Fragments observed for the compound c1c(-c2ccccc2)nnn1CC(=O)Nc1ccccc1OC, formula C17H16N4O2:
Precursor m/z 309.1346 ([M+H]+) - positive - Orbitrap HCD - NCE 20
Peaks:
108.044: 49 C6H6NO+
121.065: 45
122.060: 25 C7H8NO+
123.068: 49 C7H9NO+
124.075: 85 C7H10NO+
130.065: 39
132.044: 29 C8H6NO+
134.060: 28 C8H8NO+
136.076: 172 C8H10NO+
148.075: 29 C9H10NO+
158.071: 21 C9H8N3+
164.070: 189 C9H10NO2+
165.078: 128 C9H11NO2+
224.107: 122
236.107: 58
253.133: 50
281.129: 38
309.134: 1000 C17H17N4O2+
